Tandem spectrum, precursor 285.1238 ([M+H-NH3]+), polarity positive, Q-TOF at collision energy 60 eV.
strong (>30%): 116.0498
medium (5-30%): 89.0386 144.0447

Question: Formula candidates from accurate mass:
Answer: C16H19N3O3 (+1.4 ppm), C9H16FN9O2 (+6.6 ppm), C16H19F4N (-7.6 ppm); 31 CHNOPSFCl formulas within 10 ppm
Question: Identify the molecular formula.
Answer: C16H19N3O3
Question: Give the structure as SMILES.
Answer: NC(=O)C1(CNC(=O)c2ccc3cc[nH]c3c2)CCOCC1
